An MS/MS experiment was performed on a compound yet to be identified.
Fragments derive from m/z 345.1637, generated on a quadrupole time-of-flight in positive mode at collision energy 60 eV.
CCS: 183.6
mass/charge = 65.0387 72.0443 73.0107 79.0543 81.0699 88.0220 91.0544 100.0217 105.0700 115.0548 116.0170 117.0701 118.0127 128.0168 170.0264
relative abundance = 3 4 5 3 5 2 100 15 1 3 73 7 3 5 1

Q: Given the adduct [M+H]+, what is the neutral mass? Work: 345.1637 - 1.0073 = 344.1564 Da.
The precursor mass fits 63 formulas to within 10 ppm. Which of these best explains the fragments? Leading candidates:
C16H25FN2O3S -1.7 ppm, 100%
C19H24N2O2S +1.7 ppm, 98%
C12H21FN8OS +6.2 ppm, 100%
Parsimony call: C19H24N2O2S (+1.7 ppm, RDBE 9) beats C16H25FN2O3S, which covers the fragments equally but needs more heteroatom kinds.
Subformula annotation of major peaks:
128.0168 C5H6NOS+, loss of C14H19NO
117.0701 C9H9+, loss of C10H16N2O2S
116.0170 C4H6NOS+, loss of C15H19NO
115.0548 C9H7+, loss of C10H18N2O2S
100.0217 C4H6NS+, loss of C15H19NO2
91.0544 C7H7+, loss of C12H18N2O2S
81.0699 C6H9+, loss of C13H16N2O2S
79.0543 C6H7+, loss of C13H18N2O2S
72.0443 C3H6NO+, loss of C16H19NOS
Q: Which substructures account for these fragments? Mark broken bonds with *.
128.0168 *Cn1c(C)csc1=O
116.0170 *n1c(C)csc1=O
81.0699 *CC1(*)CCCC1
79.0543 *c1ccccc1
Note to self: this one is c1sc(=O)n(CCC(=O)NCC2(c3ccccc3)CCCC2)c1C, C19H24N2O2S.
